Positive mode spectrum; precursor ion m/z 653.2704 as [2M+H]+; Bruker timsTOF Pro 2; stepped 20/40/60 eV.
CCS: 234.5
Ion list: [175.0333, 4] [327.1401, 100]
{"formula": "C16H18N6S", "precursor_ion": "C32H37N12S2+", "fragments": "327.1401 C16H19N6S+; 175.0333 C9H7N2S+", "smiles": "C1CN(Cc2cnc(-c3cccnc3)s2)Cc2nnc(CC)n21", "name": "3-[5-({3-ethyl-5H,6H,7H,8H-[1,2,4]triazolo[4,3-a]pyrazin-7-yl}methyl)-1,3-thiazol-2-yl]pyridine"}
